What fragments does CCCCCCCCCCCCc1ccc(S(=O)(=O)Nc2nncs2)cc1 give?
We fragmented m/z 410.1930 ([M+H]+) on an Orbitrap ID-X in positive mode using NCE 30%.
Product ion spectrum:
tall: 91.0541
medium: 410.1966 179.0528 139.0212 123.0263 105.0698 81.0698 57.0698
